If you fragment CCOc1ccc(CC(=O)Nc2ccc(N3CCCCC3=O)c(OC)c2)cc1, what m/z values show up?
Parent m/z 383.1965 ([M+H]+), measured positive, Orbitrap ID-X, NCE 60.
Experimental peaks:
mzs = { 107.049, 121.064, 135.055, 135.080, 136.063, 138.078, 139.086, 145.076, 146.084, 149.070, 160.075, 161.107, 162.115, 164.094, 177.102, 189.102, 193.133, 221.129, 307.144, 339.170 };
intensities = { 1.00, 0.53, 0.08, 0.55, 0.12, 0.38, 0.09, 0.20, 0.16, 0.11, 0.16, 0.10, 0.15, 0.28, 0.43, 0.08, 0.15, 0.37, 0.11, 0.11 };
